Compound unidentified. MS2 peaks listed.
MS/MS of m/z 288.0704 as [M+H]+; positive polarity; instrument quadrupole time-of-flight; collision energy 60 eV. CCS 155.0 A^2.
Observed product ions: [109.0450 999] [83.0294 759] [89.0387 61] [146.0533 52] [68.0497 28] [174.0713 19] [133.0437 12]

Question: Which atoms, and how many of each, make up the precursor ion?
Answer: C12H15FNO4S+
Question: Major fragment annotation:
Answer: 109.0450 C7H6F+; 89.0387 C7H5+
Question: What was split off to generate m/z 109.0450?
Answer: C5H9NO4S
Question: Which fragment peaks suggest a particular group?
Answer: 109.0450 = fluorobenzyl
Question: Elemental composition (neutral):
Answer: C12H14FNO4S
Question: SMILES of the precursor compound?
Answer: Cc1cc(F)ccc1S(=O)(=O)N1CCC(C(=O)O)C1
Question: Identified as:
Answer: 1-(4-fluoro-2-methylbenzenesulfonyl)pyrrolidine-3-carboxylic acid
